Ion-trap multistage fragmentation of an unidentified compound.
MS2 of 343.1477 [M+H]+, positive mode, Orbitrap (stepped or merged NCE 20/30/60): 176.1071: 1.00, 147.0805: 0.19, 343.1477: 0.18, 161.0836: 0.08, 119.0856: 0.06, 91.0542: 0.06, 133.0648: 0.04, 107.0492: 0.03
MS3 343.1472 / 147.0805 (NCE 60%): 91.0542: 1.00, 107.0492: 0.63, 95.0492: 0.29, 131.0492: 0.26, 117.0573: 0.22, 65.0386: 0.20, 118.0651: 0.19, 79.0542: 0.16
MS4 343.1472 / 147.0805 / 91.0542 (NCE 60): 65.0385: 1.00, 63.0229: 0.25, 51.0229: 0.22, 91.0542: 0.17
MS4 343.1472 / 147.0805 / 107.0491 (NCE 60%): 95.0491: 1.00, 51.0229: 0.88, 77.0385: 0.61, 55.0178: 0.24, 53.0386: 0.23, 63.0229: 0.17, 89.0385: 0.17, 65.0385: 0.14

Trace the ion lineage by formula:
C19H23N2O2S+, minus C9H12N2OS gives C10H11O+, minus C3H4O gives C7H7+
C19H23N2O2S+, minus C9H12N2OS gives C10H11O+, minus C3H4 gives C7H7O+
{"formula": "C19H22N2O2S", "smiles": "CSc1cccc(NC(=O)CN2CCc3ccc(O)cc3CC2)c1"}
